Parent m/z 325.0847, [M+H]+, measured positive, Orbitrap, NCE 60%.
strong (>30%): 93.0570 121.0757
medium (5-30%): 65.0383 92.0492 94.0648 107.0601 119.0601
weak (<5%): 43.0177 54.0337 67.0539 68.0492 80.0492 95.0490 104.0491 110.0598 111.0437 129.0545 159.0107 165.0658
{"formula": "C14H16N2O5S", "smiles": "Cc1cc(S(=O)(=O)N(CC(=O)O)Cc2cccnc2)c(C)o1"}
